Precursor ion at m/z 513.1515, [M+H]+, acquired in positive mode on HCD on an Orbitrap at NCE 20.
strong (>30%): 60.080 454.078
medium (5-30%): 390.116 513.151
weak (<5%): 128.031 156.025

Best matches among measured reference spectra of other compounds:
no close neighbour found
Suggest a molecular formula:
C24H22F2N6O3S
Identify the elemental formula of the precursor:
C24H23F2N6O3S+
Compound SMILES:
CCN(C)S(=O)(=O)Nc1ccc(F)c(C(=O)c2c[nH]c3ncc(-c4cnc(C5CC5)nc4)cc23)c1F
